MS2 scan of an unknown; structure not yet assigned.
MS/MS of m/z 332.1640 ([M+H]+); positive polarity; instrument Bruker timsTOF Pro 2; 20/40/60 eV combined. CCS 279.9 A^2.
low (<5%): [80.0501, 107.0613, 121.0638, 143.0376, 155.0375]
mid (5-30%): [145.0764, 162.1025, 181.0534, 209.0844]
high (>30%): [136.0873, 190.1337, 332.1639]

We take [M+H]+, so the intact neutral weighs 332.1640 - 1.0073 = 331.1567 Da.
Formula: C17H22ClN5, +1.1 ppm, RDBE 9 (one of 44 candidates at 10 ppm).
Identify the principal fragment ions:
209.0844 C11H14ClN2+, loss of C6H9N3
190.1337 C11H16N3+, loss of C6H7ClN2
181.0534 C9H10ClN2+, loss of C8H13N3
162.1025 C9H12N3+, loss of C8H11ClN2
155.0375 C7H8ClN2+, loss of C10H15N3
145.0764 C9H9N2+, loss of C8H14ClN3
136.0873 C7H10N3+, loss of C10H13ClN2
107.0613 C6H7N2+, loss of C11H16ClN3
80.0501 C5H6N+, loss of C12H17ClN4
Substructure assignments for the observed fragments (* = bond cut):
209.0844 *CCC(CC*)Nc1nccc(C)c1Cl
190.1337 *C1CCN(c2cc(CC)ncn2)CC1
155.0375 *C(*)Nc1nccc(C)c1Cl
107.0613 *c1cc(CC)ncn1
So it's CCc1cc(N2CCC(Nc3nccc(C)c3Cl)CC2)ncn1, which fits C17H22ClN5.
